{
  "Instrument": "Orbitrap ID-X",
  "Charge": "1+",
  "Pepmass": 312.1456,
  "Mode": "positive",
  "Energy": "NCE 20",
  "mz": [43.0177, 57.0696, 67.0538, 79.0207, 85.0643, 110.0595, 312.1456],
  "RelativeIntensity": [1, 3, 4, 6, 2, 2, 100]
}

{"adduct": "[M+H]+", "formula": "C16H17N5O2", "class": "Diazanaphthalenes / Benzodiazines", "groups": "methoxy, benzene ring, pyrimidine", "smiles": "COc1ccc2c(C)nc(Nc3nc(=O)c(C)c(C)[nH]3)nc2c1"}
